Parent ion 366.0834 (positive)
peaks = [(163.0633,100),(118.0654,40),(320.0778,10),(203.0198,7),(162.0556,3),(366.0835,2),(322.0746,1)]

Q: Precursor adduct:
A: [M+H]+
Q: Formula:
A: C17H19NO4S2
Q: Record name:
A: 1-[(5-tert-butylthiophen-2-yl)sulfonyl]-2,3-dihydro-1H-indole-2-carboxylic acid
Q: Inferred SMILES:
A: CC(C)(C)c1ccc(S(=O)(=O)N2c3ccccc3CC2C(=O)O)s1
Q: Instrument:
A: Bruker timsTOF Pro 2
Q: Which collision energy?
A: 20 eV
Q: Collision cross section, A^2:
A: 178.4
